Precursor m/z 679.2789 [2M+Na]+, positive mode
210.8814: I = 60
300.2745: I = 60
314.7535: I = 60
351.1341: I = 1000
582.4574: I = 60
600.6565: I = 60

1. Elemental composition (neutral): C15H24N2O4S
2. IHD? 5
3. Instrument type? Bruker timsTOF Pro 2
4. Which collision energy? 60 eV
5. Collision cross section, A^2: 251.0
